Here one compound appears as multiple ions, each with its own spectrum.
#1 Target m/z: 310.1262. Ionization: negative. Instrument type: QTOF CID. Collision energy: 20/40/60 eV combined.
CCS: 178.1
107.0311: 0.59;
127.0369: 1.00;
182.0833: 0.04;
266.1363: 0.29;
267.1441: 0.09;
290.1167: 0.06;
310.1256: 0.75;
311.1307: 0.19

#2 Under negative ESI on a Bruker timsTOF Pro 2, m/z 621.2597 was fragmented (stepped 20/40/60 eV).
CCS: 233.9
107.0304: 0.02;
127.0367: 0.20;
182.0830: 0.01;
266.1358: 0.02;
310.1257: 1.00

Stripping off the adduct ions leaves 311.1335 from 310.1262 as [M-H]-; 311.1335 from 621.2597 as [2M-H]-.
{"formula": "C16H19F2NO3", "fragments": "from the [M-H]- precursor, 266.1363 C15H18F2NO-, 182.0833 C9H12NO3-, 127.0369 C7H5F2-", "smiles": "Cc1cc(F)c(C(=O)N2CCCCC2CCC(=O)O)cc1F"}
